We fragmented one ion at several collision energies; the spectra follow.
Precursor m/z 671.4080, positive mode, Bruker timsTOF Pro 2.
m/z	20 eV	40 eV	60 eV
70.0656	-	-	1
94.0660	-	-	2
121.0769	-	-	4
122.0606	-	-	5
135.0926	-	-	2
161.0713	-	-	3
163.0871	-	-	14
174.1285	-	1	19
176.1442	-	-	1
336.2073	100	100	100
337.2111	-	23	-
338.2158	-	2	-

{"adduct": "[2M+H]+", "fragments": "336.2073 C21H26N3O+, 174.1285 C12H16N+, 163.0871 C9H11N2O+", "formula": "C21H25N3O", "smiles": "Cc1ncc(C(=O)N2CCC(c3ccccc3)CC2C)c(C2CC2)n1", "name": "4-cyclopropyl-2-methyl-5-(2-methyl-4-phenylpiperidine-1-carbonyl)pyrimidine"}
